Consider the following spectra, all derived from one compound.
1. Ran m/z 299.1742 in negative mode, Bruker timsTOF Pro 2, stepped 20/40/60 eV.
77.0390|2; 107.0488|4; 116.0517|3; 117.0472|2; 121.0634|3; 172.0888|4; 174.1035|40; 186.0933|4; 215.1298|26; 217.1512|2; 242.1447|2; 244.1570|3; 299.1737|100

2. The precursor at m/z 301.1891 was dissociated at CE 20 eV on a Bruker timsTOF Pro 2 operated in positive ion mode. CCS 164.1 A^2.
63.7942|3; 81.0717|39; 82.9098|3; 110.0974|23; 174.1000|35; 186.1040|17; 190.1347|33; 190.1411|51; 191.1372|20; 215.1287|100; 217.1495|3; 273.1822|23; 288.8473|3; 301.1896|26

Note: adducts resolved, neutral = 300.1815 from 299.1742 as [M-H]-, 300.1818 from 301.1891 as [M+H]+.
1. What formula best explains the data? C14H20N8
2. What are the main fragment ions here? from the [M-H]- precursor, 215.1298 C12H15N4-; 174.1035 C10H12N3-; 172.0888 C10H10N3-; 121.0634 C6H7N3-; 107.0488 C5H5N3-
3. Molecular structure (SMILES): Cn1nnnc1N1CC(c2nc(C3CC3)n[nH]2)C(C2CC2)C1
4. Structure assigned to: 5-[(3R,4R)-3-cyclopropyl-4-(3-cyclopropyl-1H-1,2,4-triazol-5-yl)pyrrolidin-1-yl]-1-methyl-1H-1,2,3,4-tetrazole
